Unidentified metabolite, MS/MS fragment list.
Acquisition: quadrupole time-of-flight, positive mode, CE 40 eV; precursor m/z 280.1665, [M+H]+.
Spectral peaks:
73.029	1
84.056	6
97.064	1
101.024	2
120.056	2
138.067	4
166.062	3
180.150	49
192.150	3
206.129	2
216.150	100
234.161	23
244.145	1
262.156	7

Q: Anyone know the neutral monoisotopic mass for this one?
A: 279.1583
Q: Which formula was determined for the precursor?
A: C14H22N3O3+
Q: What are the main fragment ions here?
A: 262.156 C14H20N3O2+, 234.161 C13H20N3O+, 216.150 C13H18N3+, 180.150 C10H18N3+, 166.062 C7H8N3O2+, 138.067 C6H8N3O+, 84.056 C3H6N3+
Q: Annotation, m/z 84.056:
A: C3H6N3+
Q: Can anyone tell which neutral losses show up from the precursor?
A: H2O (water) to 262.156; CH2O2 (formic acid (or H2O + CO)) to 234.161
Q: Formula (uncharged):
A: C14H21N3O3
Q: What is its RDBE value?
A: 6
Q: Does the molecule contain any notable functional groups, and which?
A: carboxylic acid; amide; pyrazole
Q: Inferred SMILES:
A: O=C(O)CCC(=O)Nc1cc(CC2CCCCC2)n[nH]1
